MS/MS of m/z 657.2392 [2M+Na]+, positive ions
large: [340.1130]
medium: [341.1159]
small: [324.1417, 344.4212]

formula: C15H18F3NO3
instrument: Bruker timsTOF Pro 2
collision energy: 60 eV
ccs: 238.9
